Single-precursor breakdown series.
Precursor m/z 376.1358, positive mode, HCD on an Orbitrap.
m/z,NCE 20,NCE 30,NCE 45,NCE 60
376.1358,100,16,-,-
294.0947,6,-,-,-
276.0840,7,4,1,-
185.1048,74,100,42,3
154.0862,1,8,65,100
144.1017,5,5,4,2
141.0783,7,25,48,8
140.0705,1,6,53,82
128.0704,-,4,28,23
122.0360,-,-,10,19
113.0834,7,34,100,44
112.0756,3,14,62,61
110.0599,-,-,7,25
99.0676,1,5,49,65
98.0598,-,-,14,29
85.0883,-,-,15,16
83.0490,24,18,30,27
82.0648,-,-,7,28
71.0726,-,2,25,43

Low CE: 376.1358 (C17H21F3NO5+) most intense. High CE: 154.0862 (C8H12NO2+) most intense.
1. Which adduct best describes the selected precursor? [M+H]+
2. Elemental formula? C17H20F3NO5
3. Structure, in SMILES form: O(CC(=O)N1CCOCC12CCOC2)c1ccccc1OCC(F)(F)F
4. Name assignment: 1-{2,9-dioxa-6-azaspiro[4.5]decan-6-yl}-2-[2-(2,2,2-trifluoroethoxy)phenoxy]ethan-1-one
